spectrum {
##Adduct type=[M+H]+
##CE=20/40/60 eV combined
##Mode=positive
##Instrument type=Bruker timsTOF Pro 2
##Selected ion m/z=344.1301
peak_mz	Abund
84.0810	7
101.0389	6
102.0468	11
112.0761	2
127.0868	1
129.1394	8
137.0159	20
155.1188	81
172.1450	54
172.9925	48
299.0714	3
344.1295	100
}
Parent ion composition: C16H24Cl2N3O+. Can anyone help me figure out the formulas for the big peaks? 172.9925 C8H7Cl2+; 172.1450 C8H18N3O+; 155.1188 C8H15N2O+; 137.0159 C8H6Cl+; 129.1394 C7H17N2+; 102.0468 C8H6+; 101.0389 C8H5+; 84.0810 C5H10N+. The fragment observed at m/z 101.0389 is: C8H5+. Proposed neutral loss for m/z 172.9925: C8H17N3O. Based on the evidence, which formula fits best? C16H23Cl2N3O. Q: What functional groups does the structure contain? tertiary amine; urea; benzene ring; pyrrolidine; aryl chloride. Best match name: N-[1-(2,4-dichlorophenyl)ethyl]-3-[(dimethylamino)methyl]pyrrolidine-1-carboxamide. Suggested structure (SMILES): CC(NC(=O)N1CCC(CN(C)C)C1)c1ccc(Cl)cc1Cl.
